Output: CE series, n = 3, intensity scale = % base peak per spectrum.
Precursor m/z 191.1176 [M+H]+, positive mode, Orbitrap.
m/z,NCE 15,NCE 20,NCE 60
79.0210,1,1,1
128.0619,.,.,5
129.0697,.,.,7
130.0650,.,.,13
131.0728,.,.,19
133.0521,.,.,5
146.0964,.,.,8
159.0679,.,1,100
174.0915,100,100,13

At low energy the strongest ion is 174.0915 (C11H12NO+), but at high energy 159.0679 (C10H9NO+) outgrows it.
Formula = C11H14N2O
Smiles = Cc1[nH]c2ccc(O)cc2c1CCN
Name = 2-Methyl-5-hydroxytryptamine
